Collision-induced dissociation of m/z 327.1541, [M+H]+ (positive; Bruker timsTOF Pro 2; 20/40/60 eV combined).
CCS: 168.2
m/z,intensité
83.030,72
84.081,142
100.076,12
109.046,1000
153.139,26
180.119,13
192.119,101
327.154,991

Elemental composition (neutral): C16H23FN2O2S
Top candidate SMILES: c1(CS(=O)(=O)N2CCCC2CN2CCCC2)ccc(F)cc1
Identify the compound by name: 1-[(4-fluorophenyl)methanesulfonyl]-2-[(pyrrolidin-1-yl)methyl]pyrrolidine
